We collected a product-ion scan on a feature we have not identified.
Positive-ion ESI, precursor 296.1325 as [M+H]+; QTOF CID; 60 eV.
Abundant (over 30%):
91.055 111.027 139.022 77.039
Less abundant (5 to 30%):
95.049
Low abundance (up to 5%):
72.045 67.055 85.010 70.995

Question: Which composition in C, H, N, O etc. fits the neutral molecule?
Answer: C15H21NO3S
Question: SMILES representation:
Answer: Cc1cccc(S(=O)(=O)CCC(=O)NC2CCCC2)c1
